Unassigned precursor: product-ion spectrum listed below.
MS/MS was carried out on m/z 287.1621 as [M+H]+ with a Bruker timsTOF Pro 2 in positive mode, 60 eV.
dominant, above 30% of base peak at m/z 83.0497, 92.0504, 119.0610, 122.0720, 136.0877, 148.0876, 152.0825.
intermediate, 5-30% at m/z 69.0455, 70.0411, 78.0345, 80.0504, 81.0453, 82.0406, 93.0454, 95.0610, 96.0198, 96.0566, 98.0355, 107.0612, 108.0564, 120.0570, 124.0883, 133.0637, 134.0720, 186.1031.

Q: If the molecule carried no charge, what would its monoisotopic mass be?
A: 286.1542
Q: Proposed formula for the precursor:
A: C14H19N6O+
Q: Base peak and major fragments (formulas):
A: 152.0825 C7H10N3O+; 148.0876 C8H10N3+; 136.0877 C7H10N3+; 122.0720 C6H8N3+; 119.0610 C7H7N2+; 96.0198 C3H2N3O+; 83.0497 C5H7O+; 82.0406 C3H4N3+
Q: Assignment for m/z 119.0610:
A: C7H7N2+
Q: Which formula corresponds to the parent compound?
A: C14H18N6O
Q: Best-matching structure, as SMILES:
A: c1cc(NCC2CCOC2c2ncn[nH]2)nc(C2CC2)n1
